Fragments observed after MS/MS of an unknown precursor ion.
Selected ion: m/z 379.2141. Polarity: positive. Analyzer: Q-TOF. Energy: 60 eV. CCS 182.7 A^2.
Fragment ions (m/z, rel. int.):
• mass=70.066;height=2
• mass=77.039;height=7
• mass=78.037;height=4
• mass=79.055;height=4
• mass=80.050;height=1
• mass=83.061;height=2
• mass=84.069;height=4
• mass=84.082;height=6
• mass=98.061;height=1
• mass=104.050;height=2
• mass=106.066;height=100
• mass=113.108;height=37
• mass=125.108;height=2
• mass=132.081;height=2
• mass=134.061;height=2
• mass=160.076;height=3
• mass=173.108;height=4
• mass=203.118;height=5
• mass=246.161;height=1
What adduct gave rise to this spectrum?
[M+H]+
What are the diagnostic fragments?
77.039 = phenyl; 70.066 = pyrrolinium (proline/pyrrolidine immonium)
Give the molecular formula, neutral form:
C22H26N4O2
Groups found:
amide, lactam, tertiary amine, benzene ring, pyridine, piperazine
Proposed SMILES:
O=C(CCc1ccncc1)N1CCN(C2CCN(c3ccccc3)C2=O)CC1
Which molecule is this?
1-phenyl-3-{4-[3-(pyridin-4-yl)propanoyl]piperazin-1-yl}pyrrolidin-2-one
